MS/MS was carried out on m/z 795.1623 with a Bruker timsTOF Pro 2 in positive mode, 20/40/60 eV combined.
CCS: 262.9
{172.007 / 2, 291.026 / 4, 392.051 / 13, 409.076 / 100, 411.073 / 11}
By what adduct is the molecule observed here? [2M+Na]+. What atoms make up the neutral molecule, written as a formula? C18H18N4O2S2. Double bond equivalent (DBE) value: 12. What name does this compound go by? 2-[2-(1H-1,3-benzodiazol-2-ylsulfanyl)propanamido]-4H,5H,6H-cyclopenta[b]thiophene-3-carboxamide. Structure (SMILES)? CC(Sc1nc2ccccc2[nH]1)C(=O)Nc1sc2c(c1C(N)=O)CCC2.
